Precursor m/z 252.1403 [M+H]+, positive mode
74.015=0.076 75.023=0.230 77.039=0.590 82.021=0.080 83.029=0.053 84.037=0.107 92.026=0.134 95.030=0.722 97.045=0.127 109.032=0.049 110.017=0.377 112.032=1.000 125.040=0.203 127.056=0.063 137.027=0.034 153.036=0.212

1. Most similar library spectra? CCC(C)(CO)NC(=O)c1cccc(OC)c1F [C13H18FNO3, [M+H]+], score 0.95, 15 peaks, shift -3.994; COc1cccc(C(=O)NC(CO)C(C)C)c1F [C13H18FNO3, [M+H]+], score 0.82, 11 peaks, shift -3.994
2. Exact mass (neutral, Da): 251.1322
3. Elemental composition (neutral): C14H18FNO2
4. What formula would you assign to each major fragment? 112.032 C6H5FO+, 95.030 C6H4F+, 77.039 C6H5+
5. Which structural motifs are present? amide, methoxy, benzene ring, aryl fluoride
6. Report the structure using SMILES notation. c1c(C(=O)NC2CCCCC2)ccc(OC)c1F
7. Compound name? N-cyclohexyl-3-fluoro-4-methoxybenzamide
8. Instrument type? Bruker timsTOF Pro 2
9. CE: 60 eV
10. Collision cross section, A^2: 160.3
